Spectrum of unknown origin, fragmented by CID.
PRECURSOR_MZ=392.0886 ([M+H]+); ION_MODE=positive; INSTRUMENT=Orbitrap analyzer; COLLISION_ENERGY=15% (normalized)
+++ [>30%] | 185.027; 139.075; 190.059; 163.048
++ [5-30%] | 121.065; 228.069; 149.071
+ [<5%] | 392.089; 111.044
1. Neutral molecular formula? C15H16F3N3O4S
2. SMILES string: CCOc1cccc(S(=O)(=O)NC(=O)C(C)n2ccc(C(F)(F)F)n2)c1
